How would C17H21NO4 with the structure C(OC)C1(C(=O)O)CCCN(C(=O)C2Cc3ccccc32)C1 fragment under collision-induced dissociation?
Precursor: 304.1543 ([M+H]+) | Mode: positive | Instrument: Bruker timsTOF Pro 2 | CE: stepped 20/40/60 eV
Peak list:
103.055:100 | 276.160:83 | 304.155:68 | 105.071:43 | 286.145:38 | 226.124:23 | 77.039:18 | 96.082:18 | 174.113:18 | 228.139:16 | 172.098:15
